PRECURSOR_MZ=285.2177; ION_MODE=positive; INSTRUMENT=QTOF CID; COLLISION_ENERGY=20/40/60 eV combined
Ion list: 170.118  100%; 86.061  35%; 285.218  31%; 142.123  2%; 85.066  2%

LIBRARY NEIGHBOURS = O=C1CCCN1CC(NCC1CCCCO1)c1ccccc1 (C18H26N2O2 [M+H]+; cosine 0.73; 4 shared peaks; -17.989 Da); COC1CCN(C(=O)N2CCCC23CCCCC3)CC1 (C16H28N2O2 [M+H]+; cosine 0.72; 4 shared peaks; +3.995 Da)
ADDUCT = [M+H]+
NEUTRAL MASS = 284.2100
FORMULA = C15H28N2O3
FRAGMENTS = 170.118 C9H16NO2+; 86.061 C4H8NO+
SMILES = CN(CCN1CCOC(C)(C)C1)C(=O)C1(O)CCCC1
